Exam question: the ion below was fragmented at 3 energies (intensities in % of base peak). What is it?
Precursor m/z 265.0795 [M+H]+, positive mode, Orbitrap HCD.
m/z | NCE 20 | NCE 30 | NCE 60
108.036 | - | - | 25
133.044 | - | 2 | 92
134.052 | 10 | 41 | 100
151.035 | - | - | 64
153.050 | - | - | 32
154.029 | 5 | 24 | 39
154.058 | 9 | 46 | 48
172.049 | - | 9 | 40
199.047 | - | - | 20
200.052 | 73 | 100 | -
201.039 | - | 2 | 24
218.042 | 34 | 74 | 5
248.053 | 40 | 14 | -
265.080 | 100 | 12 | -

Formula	C10H11F3N2O3
Smiles	[O-][N+](=O)c1ccc(F)c(C(C)(N)C(F)(F)CO)c1
